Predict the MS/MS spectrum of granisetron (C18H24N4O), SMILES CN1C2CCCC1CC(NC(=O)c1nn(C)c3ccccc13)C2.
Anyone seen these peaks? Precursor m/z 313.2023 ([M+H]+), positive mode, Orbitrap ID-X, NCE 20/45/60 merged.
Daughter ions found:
313.2021 100
159.0553 30
138.1275 71
97.0883 7
96.0805 7
81.0696 13
79.0539 16
70.0648 31
